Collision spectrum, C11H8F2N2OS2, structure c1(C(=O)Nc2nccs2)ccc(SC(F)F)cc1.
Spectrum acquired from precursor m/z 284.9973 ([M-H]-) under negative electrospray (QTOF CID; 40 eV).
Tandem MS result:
97.9938 [59%][C3H2N2S-] 108.0037 [3%][C6H4S-] 132.9992 [19%][C7H3NS-] 139.0022 [4%][C7H4FS-] 151.9757 [3%] 159.0054 [3%] 176.0050 [89%] 186.9978 [4%] 207.0029 [19%] 227.0097 [100%] 284.9977 [3%][C11H7F2N2OS2-]
